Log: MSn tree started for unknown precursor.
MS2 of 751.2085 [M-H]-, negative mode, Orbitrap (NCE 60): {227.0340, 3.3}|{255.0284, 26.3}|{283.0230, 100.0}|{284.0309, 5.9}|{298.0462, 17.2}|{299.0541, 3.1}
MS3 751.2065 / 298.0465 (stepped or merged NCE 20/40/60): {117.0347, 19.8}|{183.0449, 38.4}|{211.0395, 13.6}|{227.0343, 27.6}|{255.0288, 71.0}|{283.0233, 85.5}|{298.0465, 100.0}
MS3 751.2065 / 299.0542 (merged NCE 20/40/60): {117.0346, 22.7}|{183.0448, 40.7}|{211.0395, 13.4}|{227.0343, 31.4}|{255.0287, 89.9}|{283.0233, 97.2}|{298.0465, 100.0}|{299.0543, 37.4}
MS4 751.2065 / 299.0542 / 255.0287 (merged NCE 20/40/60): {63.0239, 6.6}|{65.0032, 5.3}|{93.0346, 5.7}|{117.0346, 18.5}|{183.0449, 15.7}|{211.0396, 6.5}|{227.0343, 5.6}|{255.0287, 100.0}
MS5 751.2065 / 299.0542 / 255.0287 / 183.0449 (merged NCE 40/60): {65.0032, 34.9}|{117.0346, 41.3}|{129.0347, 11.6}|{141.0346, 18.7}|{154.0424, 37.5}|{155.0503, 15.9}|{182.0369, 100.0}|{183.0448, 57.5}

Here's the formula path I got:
C34H39O19-, minus C18H29O13 gives C16H10O6-
C34H39O19-, minus C18H28O13 gives C16H11O6-, minus C2H4O gives C14H7O5-
- what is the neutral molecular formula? C34H40O19
- Classification: Flavonoids / Flavonoid glycosides
- Translate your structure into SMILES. COc1cc(O)c2c(=O)c(OC3OC(COC(=O)CC(C)(O)CC(=O)O)C(OC4OC(C)C(O)C(O)C4O)C(O)C3O)c(-c3ccc(O)cc3)oc2c1
